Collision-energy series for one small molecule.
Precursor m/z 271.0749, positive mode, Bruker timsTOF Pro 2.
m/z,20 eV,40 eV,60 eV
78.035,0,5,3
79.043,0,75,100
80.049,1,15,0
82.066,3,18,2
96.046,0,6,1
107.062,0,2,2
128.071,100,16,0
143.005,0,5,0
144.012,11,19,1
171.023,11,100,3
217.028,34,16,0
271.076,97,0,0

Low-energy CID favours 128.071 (C6H10NO2+), whereas high-energy CID favours 79.043 (C5H5N+).
{"adduct": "[M+H]+", "fragments": "217.028 C7H9N2O4S+, 171.023 C6H7N2O2S+, 144.012 C5H6NO2S+, 128.071 C6H10NO2+, 82.066 C5H8N+, 79.043 C5H5N+", "formula": "C11H14N2O4S", "smiles": "O=C(O)CN(C1CCC1)S(=O)(=O)c1cccnc1", "name": "2-(N-cyclobutylpyridine-3-sulfonamido)acetic acid"}
